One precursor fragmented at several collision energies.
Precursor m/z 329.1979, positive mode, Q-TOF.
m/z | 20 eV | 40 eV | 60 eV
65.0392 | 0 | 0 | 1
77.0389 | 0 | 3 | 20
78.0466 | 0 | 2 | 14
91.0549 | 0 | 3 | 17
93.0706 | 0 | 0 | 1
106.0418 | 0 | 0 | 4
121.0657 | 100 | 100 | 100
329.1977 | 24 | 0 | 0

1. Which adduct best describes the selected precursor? [M+H]+
2. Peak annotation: 121.0657 C8H9O+, 91.0549 C7H7+, 78.0466 C6H6+, 77.0389 C6H5+
3. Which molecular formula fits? C18H24N4O2
4. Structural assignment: n1c(NC(=O)N2CCCC2(C)C)ccn1Cc1ccc(OC)cc1
